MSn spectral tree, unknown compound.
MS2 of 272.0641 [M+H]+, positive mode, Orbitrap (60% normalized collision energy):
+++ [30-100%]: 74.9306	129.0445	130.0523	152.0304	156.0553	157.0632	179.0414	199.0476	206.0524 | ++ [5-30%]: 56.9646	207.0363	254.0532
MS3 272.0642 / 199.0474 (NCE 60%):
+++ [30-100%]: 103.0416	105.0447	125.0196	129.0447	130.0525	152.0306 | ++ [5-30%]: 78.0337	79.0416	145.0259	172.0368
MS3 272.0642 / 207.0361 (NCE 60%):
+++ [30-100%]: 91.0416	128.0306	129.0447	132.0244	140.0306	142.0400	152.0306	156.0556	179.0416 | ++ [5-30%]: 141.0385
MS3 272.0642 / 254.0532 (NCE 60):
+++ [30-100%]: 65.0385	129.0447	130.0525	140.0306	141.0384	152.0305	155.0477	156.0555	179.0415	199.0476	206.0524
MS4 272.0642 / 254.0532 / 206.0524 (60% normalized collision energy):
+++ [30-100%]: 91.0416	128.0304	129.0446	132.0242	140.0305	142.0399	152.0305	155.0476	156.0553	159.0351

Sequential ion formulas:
C11H9F3N3O2+, minus H2O gives C11H7F3N3O+, minus CHFO gives C10H6F2N3+
Formula: C11H8F3N3O2
Name: 5-cyclopropyl-7-(trifluoromethyl)pyrazolo[1,5-a]pyrimidine-3-carboxylic acid
Smiles: O=C(O)c1cnn2c(C(F)(F)F)cc(C3CC3)nc12
